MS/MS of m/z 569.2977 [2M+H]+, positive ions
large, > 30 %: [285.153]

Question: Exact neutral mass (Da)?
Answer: 284.1449
Question: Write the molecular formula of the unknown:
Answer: C13H18F2N4O
Question: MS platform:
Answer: Bruker timsTOF Pro 2
Question: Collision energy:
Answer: 20 eV
Question: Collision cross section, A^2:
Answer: 223.4
